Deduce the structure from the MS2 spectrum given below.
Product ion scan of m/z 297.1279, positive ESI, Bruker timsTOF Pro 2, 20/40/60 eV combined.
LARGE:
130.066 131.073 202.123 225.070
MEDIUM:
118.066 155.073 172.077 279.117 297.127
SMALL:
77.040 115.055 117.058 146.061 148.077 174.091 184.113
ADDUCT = [M+H]+
FORMULA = C14H20N2O3S
SMILES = CNS(=O)(=O)c1ccc2c(c1)N(CC1CCOC1)CC2
